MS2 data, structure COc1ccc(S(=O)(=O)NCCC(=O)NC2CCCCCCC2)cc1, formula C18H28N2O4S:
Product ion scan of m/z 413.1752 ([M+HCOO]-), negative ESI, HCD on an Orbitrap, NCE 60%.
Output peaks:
186.0223 46 C7H8NO3S-
170.9987 18 C6H5NO3S-
168.1388 28 C10H18NO-
107.0372 13 C6H5NO-
58.0293 100 C2H4NO-
41.9981 17 CNO-
